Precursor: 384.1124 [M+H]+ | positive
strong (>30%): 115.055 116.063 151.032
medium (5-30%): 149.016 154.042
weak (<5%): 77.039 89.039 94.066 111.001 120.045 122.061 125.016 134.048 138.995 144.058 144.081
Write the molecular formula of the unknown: C20H18ClN3O3. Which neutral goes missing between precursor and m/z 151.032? C11H11N3O3. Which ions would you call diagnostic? 125.016 = chlorobenzyl. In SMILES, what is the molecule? COc1ccccc1-c1noc(C2CC(=O)N(C)C2c2cccc(Cl)c2)n1. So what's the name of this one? 5-(3-chlorophenyl)-4-[3-(2-methoxyphenyl)-1,2,4-oxadiazol-5-yl]-1-methylpyrrolidin-2-one. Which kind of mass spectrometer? Bruker timsTOF Pro 2. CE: 60 eV. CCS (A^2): 190.2.
